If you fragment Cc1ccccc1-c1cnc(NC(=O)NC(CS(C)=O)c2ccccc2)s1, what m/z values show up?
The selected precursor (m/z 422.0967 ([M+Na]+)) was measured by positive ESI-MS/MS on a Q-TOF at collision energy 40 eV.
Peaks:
83.0629:3 144.0725:12 206.0611:37[C9H13NNaOS+] 208.0495:6 212.0384:3[C10H9N2NaS+] 232.0410:100[C10H11NNaO2S+] 232.0497:13 233.0356:3[C9H10N2NaO2S+] 239.0258:34[C11H8N2NaOS+] 288.9428:3
